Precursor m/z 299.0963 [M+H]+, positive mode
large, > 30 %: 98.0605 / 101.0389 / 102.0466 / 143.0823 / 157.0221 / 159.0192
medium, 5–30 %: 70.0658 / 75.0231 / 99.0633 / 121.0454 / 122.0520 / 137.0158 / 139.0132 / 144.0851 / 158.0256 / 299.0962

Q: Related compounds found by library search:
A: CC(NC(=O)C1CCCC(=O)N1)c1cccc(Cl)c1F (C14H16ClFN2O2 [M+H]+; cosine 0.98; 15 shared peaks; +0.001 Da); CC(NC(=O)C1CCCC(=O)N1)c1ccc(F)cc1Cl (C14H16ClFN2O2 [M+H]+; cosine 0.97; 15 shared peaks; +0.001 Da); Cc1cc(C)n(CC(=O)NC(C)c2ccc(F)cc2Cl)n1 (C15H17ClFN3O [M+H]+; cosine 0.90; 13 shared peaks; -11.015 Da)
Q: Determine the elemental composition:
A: C14H16ClFN2O2
Q: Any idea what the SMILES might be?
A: CC(NC(=O)C1CCCC(=O)N1)c1cc(Cl)ccc1F
Q: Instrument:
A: Bruker timsTOF Pro 2
Q: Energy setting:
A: 20/40/60 eV combined
Q: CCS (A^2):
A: 174.7
